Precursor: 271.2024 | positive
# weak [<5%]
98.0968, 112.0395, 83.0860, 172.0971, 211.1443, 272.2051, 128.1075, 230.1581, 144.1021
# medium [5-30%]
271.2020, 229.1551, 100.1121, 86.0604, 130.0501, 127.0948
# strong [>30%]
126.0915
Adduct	[M+H]+
Neutral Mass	270.1943
Candidate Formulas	C14H26N2O3 (+2.9 ppm), C12H23FN6 (-6.3 ppm), C14H26F4 (-7.2 ppm), C7H23FN8O2 (+8.6 ppm)
Formula	C14H26N2O3
Fragments	229.1551 C11H21N2O3+; 126.0915 C7H12NO+; 100.1121 C6H14N+
Smiles	CC(C)OC(=O)CCCNC(=O)N1CCCCCC1
Instrument	Bruker timsTOF Pro 2
Collision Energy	20 eV
Ccs	169.0
